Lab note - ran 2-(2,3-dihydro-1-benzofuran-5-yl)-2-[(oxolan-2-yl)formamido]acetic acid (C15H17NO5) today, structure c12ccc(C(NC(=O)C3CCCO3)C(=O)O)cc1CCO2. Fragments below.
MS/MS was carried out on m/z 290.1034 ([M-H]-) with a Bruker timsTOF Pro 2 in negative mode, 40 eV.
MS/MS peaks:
big peaks, 30-100%: 146.061, 174.055, 216.103, 218.080, 246.114 | mid-size peaks, 5-30%: 119.052, 144.048, 147.044, 148.076, 173.097, 176.073, 190.087, 200.071
